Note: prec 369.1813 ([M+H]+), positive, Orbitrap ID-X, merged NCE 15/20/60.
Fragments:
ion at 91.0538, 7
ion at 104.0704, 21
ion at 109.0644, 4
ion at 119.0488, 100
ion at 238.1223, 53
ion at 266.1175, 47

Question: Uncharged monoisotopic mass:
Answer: 368.1736
Question: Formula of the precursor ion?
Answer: C21H25N2O4+
Question: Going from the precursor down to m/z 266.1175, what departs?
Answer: C4H9NO2
Question: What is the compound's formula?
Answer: C21H24N2O4
Question: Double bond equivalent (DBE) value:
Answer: 11
Question: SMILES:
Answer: COC(=O)CCNC(=O)C(Cc1ccccc1)NC(=O)c1ccc(C)cc1
